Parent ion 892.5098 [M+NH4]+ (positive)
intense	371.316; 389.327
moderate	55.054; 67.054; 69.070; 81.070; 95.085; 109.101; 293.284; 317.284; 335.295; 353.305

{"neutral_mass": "874.4773", "formula": "C40H74O20", "precursor_ion": "C40H78NO20+", "fragments": "389.327 C22H45O5+, 371.316 C22H43O4+, 109.101 C8H13+, 95.085 C7H11+, 81.070 C6H9+, 69.070 C5H9+, 67.054 C5H7+, 55.054 C4H7+", "class": "Lipids and lipid-like molecules > Fatty Acyls > Fatty acyl glycosides", "groups": "carboxylic acid; alcohol; glycoside; long alkyl chain", "smiles": "OC(=O)CC(CCCCCCCCCCCC(CCCCCC(C)OC1OC(CO)C(O)C(O)C1O)OC1OC(CO)C(O)C(O)C1O)OC1OC(CO)C(O)C(O)C1O", "instrument": "Orbitrap ID-X, MSn scans merged into one pseudo-MS2", "collision_energy": "stepped or merged NCE 15/20/40/60"}
